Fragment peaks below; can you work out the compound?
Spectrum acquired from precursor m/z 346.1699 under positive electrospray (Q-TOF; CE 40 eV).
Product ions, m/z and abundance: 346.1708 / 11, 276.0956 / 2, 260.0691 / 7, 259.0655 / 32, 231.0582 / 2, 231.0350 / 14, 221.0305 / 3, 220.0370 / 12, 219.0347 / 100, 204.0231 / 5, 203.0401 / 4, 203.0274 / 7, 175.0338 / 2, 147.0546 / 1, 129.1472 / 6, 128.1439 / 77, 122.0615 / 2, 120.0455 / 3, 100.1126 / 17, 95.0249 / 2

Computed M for [M+H]+: 346.1699 - 1.0073 = 345.1626
Even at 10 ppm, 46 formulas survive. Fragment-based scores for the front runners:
C12H26F2N3O4P -0.8 ppm, 74%
C17H23N5OS +0.8 ppm, 87%
C13H28FNO6S +1.4 ppm, 77%
C16H25ClFN3O2 +2.0 ppm, 80%
In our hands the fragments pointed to C17H23N5OS: +0.8 ppm, RDBE 9.
MS2 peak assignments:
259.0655 C12H11N4OS+, loss of C5H13N
203.0401 C9H7N4S+, loss of C8H17NO
128.1439 C8H18N+, loss of C9H6N4OS
100.1126 C6H14N+, loss of C11H10N4OS
Parts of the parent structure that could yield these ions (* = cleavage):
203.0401 *c1ccc2nnc(-c3ccsc3)n2n1
128.1439 *CCCN(*)CC(C)(C)C
100.1126 *CN(*)CC(C)(C)C
Best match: CC(C)(C)CN(CCCO)c1ccc2nnc(-c3ccsc3)n2n1 [C17H23N5OS]
